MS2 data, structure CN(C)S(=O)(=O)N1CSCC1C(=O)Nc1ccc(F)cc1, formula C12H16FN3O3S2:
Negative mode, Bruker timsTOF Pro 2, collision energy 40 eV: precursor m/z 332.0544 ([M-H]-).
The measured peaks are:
m/z 196.023[100%]|84.975[89%] (C3HOS-)|110.041[53%] (C6H5FN-)|108.012[19%] (C2H6NO2S-)|149.038[5%] (C4H9N2O2S-)|63.962[3%] (O2S-).
